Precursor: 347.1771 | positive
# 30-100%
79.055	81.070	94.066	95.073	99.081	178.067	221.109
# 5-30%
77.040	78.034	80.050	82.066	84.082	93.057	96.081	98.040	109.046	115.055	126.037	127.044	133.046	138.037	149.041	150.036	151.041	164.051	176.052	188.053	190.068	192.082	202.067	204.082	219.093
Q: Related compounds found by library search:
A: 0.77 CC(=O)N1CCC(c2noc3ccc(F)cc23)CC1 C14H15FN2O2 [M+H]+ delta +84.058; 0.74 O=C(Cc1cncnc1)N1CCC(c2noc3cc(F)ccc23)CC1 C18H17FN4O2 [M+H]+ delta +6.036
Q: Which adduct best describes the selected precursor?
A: [M+H]+
Q: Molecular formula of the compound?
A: C19H23FN2O3
Q: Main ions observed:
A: 221.109 C12H14FN2O+, 178.067 C10H9FNO+, 99.081 C6H11O+, 95.073 C6H9N+, 84.082 C5H10N+, 82.066 C5H8N+, 81.070 C6H9+, 79.055 C6H7+
Q: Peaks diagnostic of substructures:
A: 84.082 = tetrahydropyridinium (piperidine type)
Q: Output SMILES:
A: CC1COCCC1C(=O)N1CCC(c2noc3cc(F)ccc23)CC1
Q: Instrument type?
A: Bruker timsTOF Pro 2
Q: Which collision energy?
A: 60 eV
Q: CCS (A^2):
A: 180.5
